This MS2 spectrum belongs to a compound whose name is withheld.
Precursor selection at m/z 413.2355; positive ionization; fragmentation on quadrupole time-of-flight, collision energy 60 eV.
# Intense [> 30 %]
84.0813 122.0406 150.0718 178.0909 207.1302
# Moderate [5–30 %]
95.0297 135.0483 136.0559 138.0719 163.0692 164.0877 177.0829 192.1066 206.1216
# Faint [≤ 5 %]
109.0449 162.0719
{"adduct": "[M+H]+", "formula": "C23H29FN4O2", "smiles": "Cc1ccc(NC(=O)CN(C)C(=O)C(C)N2CCN(c3ccc(F)cc3)CC2)cc1", "name": "2-[4-(4-fluorophenyl)piperazin-1-yl]-N-methyl-N-{[(4-methylphenyl)carbamoyl]methyl}propanamide"}
